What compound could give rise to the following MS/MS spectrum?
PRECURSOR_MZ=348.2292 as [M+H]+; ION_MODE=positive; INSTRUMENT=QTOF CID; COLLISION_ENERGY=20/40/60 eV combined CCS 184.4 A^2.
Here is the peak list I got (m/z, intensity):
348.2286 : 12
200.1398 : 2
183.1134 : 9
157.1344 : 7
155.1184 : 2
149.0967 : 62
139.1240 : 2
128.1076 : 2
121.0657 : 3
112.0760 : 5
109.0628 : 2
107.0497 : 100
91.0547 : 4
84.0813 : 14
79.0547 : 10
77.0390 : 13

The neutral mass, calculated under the [M+H]+ assumption, is 348.2292 - 1.0073 = 347.2219 Da.
19 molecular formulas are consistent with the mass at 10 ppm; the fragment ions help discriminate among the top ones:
C12H29N9OS +1.0 ppm, 99%
C19H29N3O3 +3.0 ppm, 99%
C12H26FN9O2 +7.4 ppm, 100%
C14H27F2N7O -7.5 ppm, 100%
Fragment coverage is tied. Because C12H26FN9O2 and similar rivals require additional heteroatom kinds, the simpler C19H29N3O3 is chosen (+3.0 ppm; RDBE 7).
Identify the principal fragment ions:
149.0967 C10H13O+, loss of C9H17N3O2
107.0497 C7H7O+, loss of C12H23N3O2
84.0813 C5H10N+, loss of C14H20N2O3; tetrahydropyridinium (piperidine type)
79.0547 C6H7+, loss of C13H23N3O3
77.0390 C6H5+, loss of C13H25N3O3; phenyl
Our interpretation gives N3-ethyl-N1-{[2-(propan-2-yloxy)phenyl]methyl}piperidine-1,3-dicarboxamide (C19H29N3O3): CCNC(=O)C1CCCN(C(=O)NCc2ccccc2OC(C)C)C1
